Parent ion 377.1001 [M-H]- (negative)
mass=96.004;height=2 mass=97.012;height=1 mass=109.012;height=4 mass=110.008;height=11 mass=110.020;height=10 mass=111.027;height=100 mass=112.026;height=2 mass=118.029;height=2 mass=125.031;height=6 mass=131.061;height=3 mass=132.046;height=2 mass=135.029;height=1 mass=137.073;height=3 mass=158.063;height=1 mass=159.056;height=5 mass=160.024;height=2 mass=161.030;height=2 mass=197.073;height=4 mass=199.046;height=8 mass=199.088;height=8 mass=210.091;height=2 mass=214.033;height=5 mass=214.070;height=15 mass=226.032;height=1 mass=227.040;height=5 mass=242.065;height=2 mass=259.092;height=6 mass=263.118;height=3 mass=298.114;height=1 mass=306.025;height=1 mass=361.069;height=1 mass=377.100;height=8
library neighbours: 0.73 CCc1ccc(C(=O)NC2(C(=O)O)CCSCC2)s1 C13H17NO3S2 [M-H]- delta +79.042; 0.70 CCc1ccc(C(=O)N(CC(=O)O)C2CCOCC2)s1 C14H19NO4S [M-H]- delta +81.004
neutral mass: 378.1072
formula: C18H22N2O3S2
smiles: CCc1ccc(S(=O)(=O)Nc2cccc(C)c2C(=O)N2CCCC2)s1
name: 5-ethyl-N-[3-methyl-2-(pyrrolidine-1-carbonyl)phenyl]thiophene-2-sulfonamide
instrument: Bruker timsTOF Pro 2
collision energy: 60 eV
ccs: 189.0
